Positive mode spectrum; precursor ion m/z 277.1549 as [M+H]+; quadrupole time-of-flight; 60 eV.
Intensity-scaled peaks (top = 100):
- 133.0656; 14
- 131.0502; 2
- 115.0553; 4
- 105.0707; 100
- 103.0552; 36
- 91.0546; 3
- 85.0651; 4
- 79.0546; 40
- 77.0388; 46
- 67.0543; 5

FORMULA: C15H20N2O3
SMILES: O=C(NCC1CCCO1)NC1CCOc2ccccc21
